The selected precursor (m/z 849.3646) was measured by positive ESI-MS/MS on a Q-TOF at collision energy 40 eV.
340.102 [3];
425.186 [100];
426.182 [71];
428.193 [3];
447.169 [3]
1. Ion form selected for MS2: [2M+H]+
2. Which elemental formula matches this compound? C22H25ClN6O
